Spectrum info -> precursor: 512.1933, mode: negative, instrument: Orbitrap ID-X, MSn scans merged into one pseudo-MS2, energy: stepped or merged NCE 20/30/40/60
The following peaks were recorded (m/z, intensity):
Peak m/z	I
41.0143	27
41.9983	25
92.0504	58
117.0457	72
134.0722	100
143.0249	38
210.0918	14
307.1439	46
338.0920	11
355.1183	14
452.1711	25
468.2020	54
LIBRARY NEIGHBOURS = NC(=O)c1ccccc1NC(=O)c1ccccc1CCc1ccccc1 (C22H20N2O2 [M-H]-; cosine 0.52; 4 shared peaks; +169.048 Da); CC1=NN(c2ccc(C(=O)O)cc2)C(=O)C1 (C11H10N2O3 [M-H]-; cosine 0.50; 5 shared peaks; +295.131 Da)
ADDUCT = [M-H]-
FORMULA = C28H27N5O5
PRECURSOR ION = C28H26N5O5-
FRAGMENTS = 468.2020 C27H26N5O3-; 307.1439 C19H19N2O2-; 134.0722 C7H8N3-; 117.0457 C7H5N2-; 92.0504 C6H6N-
NEUTRAL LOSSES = CO2 (carbon dioxide) to 468.2020
DIAGNOSTIC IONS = 41.9983 = cyanate
RDBE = 18
CLASS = Benzene and substituted derivatives / Anilides
GROUPS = carboxylic acid; amide; methoxy; benzene ring; pyridine
SMILES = C=Cc1cc(C(=O)Nc2ccc(C(=N)N)cc2)c(-c2ccc(C(=O)NCC3CC3)nc2C(=O)O)cc1OC
NAME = Avoralstat
